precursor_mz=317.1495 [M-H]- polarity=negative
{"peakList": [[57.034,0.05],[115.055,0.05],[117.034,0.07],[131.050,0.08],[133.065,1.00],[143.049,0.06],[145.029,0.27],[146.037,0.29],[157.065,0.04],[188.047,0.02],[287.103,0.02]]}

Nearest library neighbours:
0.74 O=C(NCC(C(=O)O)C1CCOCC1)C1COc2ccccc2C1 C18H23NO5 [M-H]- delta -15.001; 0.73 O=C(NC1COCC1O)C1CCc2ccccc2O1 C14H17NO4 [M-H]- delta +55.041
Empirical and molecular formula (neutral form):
C17H22N2O4
Structural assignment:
COc1ccccc1C1C(C(C)=O)=C(O)C(=O)N1CCN(C)C
MS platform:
Orbitrap ID-X
CE:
NCE 60
